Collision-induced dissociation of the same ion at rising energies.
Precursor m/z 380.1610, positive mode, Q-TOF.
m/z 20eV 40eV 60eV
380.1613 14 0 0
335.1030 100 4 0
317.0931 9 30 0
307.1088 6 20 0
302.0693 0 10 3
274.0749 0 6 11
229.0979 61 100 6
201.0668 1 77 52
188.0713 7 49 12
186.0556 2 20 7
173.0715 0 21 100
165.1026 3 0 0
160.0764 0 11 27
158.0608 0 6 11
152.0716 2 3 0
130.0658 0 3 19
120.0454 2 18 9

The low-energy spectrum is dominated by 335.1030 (C19H15N2O4+), the high-energy spectrum by 173.0715 (C10H9N2O+).
Q: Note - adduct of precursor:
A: [M+H]+
Q: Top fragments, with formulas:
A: 335.1030 C19H15N2O4+; 317.0931 C19H13N2O3+; 307.1088 C18H15N2O3+; 274.0749 C17H10N2O2+; 229.0979 C13H13N2O2+; 201.0668 C11H9N2O2+; 188.0713 C11H10NO2+; 186.0556 C11H8NO2+
Q: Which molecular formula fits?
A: C21H21N3O4
Q: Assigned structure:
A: C1(=O)c2ccccc2N2C(=O)CCC2(C(=O)Nc2cccc(OC)c2)N1CC
Q: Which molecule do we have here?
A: 4-ethyl-N-(3-methoxyphenyl)-1,5-dioxo-1H,2H,3H,3aH,4H,5H-pyrrolo[1,2-a]quinazoline-3a-carboxamide
